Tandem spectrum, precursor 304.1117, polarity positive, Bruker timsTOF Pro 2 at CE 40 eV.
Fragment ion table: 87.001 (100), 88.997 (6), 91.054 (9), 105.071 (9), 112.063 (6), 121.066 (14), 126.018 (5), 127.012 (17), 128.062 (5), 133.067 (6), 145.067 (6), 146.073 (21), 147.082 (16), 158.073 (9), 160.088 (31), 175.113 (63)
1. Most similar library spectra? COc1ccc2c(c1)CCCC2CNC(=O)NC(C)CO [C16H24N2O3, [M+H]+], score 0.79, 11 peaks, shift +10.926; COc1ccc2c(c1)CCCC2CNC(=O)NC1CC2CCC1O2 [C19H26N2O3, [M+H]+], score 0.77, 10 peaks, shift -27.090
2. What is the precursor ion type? [M+H]+
3. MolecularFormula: C15H17N3O2S
4. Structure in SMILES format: COc1ccc2c(c1)CCCC2CNC(=O)c1cnns1
